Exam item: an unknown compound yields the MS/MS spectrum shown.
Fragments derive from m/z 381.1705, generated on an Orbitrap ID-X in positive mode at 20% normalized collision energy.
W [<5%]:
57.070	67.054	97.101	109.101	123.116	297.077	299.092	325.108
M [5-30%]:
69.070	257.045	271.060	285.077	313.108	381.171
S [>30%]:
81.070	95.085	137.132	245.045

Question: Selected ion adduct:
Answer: [M+H]+
Question: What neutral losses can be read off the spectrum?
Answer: C5H8 (isoprene (C5H8)) to 313.108
Question: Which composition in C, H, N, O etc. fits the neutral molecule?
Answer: C23H24O5
Question: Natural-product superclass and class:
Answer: Shikimates and Phenylpropanoids; Xanthones
Question: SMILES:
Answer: CC(=CCOc1ccc2oc3cc(O)cc(O)c3c(=O)c2c1)CCC=C(C)C
Question: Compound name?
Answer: 7-[(2E)-3,7-dimethylocta-2,6-dienoxy]-1,3-dihydroxyxanthen-9-one
Question: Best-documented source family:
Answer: Hypericaceae
